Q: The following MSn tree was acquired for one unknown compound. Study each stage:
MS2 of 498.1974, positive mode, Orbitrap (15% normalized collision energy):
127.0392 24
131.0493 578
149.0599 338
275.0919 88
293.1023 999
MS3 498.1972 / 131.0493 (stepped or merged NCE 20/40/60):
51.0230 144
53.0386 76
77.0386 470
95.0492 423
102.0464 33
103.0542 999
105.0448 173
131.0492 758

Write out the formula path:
C23H32NO11+, minus C14H25NO10 gives C9H7O+
{"adduct": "[M+NH4]+", "formula": "C23H28O11", "class": "Lipids and lipid-like molecules > Fatty Acyls > Fatty acyl glycosides", "smiles": "COC(=O)C1=CC(O)C(O)C(OC2OC(COC(=O)C=Cc3ccccc3)C(O)C(O)C2O)C1"}
